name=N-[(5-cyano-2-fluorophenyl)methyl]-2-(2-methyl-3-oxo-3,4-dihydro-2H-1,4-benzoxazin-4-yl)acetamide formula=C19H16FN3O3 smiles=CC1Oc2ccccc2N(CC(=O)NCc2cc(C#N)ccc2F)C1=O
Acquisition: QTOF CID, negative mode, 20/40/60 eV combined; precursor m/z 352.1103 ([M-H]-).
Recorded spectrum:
peaks <- data.frame(productMz = c(118.031, 134.061, 144.045, 162.056, 213.057),
  rel = c(25, 9, 27, 100, 9),
  label = c(NA, "C8H8NO-", "C9H6NO-", "C9H8NO2-", NA))
Ion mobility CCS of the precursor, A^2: 189.2
